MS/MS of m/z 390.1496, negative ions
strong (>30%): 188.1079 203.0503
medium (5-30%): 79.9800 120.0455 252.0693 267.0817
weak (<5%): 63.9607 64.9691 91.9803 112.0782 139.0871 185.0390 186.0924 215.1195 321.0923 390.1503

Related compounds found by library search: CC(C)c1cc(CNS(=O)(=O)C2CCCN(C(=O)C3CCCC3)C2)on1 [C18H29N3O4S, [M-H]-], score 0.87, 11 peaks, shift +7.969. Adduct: [M-H]-. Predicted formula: C19H25N3O4S. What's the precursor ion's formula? C19H24N3O4S-. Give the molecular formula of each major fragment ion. 252.0693 C12H14NO3S-, 188.1079 C12H14NO-, 79.9800 H2NO2S-. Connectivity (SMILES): C1CCN(C(=O)c2ccccc2)CC1S(=O)(=O)NCc1cc(C(C)C)no1. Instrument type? Bruker timsTOF Pro 2. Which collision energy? 40 eV. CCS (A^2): 208.0.
